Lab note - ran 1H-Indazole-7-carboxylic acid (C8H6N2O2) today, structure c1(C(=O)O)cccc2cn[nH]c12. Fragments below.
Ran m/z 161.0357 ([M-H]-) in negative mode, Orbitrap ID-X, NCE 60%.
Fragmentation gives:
# large, > 30 %
41.0141 117.0453
# medium, 5–30 %
66.0344 90.0344
# small, ≤ 5 %
50.0032
